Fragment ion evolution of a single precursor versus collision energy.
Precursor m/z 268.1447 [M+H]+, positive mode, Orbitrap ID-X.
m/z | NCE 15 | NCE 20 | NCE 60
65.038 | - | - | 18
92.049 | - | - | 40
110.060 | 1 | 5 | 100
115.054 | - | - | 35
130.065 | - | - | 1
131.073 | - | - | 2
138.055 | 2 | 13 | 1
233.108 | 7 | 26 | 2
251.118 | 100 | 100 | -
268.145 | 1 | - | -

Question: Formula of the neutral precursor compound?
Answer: C16H17N3O
Question: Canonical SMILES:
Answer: NC1c2ccccc2CC1NC(=O)c1cccc(C)n1
Question: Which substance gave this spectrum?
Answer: N-[(1R,2R)-1-amino-2,3-dihydro-1H-inden-2-yl]-6-methylpyridine-2-carboxamide
